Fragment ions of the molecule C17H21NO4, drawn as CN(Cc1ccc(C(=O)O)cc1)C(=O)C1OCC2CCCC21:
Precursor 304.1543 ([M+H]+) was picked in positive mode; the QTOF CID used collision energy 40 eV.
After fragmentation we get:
67.054 3 C5H7+
77.039 20 C6H5+
81.070 4 C6H9+
91.054 16 C7H7+
93.070 43 C7H9+
107.049 45 C7H7O+
111.081 33 C7H11O+
135.044 100 C8H7O2+
